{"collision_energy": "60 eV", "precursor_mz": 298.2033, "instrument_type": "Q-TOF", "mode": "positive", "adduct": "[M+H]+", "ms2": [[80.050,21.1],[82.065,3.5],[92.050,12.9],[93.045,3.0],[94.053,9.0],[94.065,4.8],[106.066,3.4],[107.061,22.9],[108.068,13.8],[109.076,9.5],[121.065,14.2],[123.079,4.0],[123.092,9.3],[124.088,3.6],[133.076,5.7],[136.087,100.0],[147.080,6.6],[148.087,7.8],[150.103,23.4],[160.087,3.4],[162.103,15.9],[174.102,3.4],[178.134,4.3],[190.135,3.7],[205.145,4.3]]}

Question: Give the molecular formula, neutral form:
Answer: C17H23N5
Question: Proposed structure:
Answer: CCc1cc(N2CCC(NCc3cccnc3)CC2)ncn1
